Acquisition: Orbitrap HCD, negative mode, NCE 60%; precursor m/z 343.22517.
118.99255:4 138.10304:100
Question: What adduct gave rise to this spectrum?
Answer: [M-H]-
Question: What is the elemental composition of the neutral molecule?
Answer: C18H28N6O
Question: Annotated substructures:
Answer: urea; pyrazole; pyrimidine
Question: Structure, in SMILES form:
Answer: Cc1nccc(CNC(=O)Nc2cc(C(C)(C)C)nn2C(C)(C)C)n1
